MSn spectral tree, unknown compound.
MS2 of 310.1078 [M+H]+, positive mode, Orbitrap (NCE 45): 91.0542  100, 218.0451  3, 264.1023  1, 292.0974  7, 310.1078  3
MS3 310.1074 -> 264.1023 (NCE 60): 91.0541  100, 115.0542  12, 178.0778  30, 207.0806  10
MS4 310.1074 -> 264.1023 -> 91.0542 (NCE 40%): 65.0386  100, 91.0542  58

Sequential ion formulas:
C18H16NO4+ -(CH2O2)-> C17H14NO2+ -(C10H7NO2)-> C7H7+
{"formula": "C18H15NO4", "class": "Phenylpropanoids and polyketides > Coumarins and derivatives", "name": "7ACC2", "smiles": "CN(Cc1ccccc1)c1ccc2cc(C(=O)O)c(=O)oc2c1"}
